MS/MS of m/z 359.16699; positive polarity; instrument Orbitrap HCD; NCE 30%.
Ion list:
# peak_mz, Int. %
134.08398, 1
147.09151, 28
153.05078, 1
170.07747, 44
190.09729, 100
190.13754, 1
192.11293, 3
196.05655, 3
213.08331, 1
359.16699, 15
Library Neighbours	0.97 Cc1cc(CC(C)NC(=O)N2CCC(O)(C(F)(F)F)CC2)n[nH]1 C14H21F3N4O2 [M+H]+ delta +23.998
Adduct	[M+H]+
Neutral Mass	358.1605
Formula	C19H20F2N4O
Smiles	O=C(NCCc1cnc(C2CC2)nc1)N1CCc2c(F)ccc(F)c2C1
